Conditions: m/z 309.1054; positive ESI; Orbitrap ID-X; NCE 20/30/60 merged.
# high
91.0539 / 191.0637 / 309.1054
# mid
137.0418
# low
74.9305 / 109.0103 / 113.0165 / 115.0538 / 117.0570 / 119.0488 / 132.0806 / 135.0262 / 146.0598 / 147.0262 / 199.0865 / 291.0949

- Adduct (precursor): [M+H]+
- Give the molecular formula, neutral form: C18H16N2OS
- Assign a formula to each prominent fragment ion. 191.0637 C10H11N2S+; 91.0539 C7H7+
- What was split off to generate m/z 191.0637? C8H6O
- Which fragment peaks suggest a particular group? 91.0539 = benzyl/tropylium
- Contained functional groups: amide; benzene ring; thiazole
- Connectivity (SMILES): O=C(Cc1ccccc1)Nc1ncc(Cc2ccccc2)s1
- Exam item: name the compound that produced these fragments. N-(5-benzyl-1,3-thiazol-2-yl)-2-phenylacetamide
